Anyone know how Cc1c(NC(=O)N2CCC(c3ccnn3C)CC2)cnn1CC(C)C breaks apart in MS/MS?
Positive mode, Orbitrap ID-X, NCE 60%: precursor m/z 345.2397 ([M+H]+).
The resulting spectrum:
above 30% of base peak: 124.0506 / 57.0700. 5-30%: 84.0809 / 180.1133 / 56.0496 / 81.0448 / 166.1341 / 55.0543. below 5%: 95.0604 / 41.0387 / 82.0526 / 55.0292.
